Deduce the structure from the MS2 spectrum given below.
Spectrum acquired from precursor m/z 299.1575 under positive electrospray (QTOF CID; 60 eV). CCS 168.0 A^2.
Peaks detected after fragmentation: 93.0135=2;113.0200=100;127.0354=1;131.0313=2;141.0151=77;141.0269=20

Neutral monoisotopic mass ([M+H]+): 299.1575 - 1.0073 = 298.1502 Da
Elemental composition C15H20F2N2O2 (+3.2 ppm, RDBE 6), picked from 26 formulas within 10 ppm.
Main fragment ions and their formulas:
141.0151 C7H3F2O+, loss of C8H18N2O
113.0200 C6H3F2+, loss of C9H18N2O2
These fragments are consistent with 3-{[1-(3,4-difluorobenzoyl)piperidin-4-yl]oxy}propan-1-amine, C15H20F2N2O2 (Fc1cc(C(=O)N2CCC(OCCCN)CC2)ccc1F).
